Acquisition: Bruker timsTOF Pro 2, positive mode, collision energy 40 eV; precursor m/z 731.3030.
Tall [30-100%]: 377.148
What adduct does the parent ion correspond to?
[2M+Na]+
What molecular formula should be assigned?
C20H22N2O4
Main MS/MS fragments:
377.148 C20H22N2NaO4+
Calc. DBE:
11
